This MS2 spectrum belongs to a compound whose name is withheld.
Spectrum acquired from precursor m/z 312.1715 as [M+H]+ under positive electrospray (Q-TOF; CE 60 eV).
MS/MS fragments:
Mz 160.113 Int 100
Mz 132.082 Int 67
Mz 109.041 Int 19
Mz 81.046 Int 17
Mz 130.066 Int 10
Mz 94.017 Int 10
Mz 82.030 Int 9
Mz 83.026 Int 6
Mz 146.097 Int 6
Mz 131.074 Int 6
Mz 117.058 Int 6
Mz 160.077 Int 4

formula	C18H21N3O2
smiles	COc1ccc(C(=O)N2CCCc3cc(C(C)C)ccc32)nn1
